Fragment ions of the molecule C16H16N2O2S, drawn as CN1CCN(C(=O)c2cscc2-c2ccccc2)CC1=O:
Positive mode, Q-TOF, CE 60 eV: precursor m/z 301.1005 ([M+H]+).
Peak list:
strong (>30%): 115.0552
medium (5-30%): 159.0270 [C10H7S+] 187.0222 [C11H7OS+]
weak (<5%): 158.0193 [C10H6S+]
Ion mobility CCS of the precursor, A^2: 166.6
